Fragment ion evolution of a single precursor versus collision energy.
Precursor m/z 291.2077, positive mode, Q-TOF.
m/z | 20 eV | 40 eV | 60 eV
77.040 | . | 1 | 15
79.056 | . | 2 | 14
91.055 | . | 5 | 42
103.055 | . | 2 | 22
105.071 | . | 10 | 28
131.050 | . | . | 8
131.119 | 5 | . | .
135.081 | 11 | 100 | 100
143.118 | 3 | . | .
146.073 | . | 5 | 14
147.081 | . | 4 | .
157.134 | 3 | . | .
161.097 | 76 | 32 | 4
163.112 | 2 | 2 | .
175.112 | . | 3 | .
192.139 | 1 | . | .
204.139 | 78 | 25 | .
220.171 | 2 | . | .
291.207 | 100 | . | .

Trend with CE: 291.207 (C17H27N2O2+) dominant early, 135.081 (C9H11O+) dominant late.
Question: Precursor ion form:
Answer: [M+H]+
Question: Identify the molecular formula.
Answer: C17H26N2O2
Question: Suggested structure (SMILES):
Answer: COc1ccc2c(c1)CCCN(C(C)C(=O)NC(C)C)C2
